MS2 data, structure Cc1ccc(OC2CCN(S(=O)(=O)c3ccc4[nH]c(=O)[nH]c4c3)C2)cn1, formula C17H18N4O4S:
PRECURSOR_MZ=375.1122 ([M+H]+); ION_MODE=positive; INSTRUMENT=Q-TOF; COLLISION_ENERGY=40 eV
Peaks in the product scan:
```
110.061  100 "C6H8NO+";
133.040  30 "C7H5N2O+";
197.002  10 "C7H5N2O3S+";
149.035  9;
105.045  3 "C6H5N2+";
82.066  3 "C5H8N+"
```
Collision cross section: 188.9
